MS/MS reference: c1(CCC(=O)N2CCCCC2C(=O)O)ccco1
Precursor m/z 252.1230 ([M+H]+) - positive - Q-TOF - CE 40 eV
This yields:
strong (>30%): 81.0339 84.0809
medium (5-30%): 130.0870
CCS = 153.6
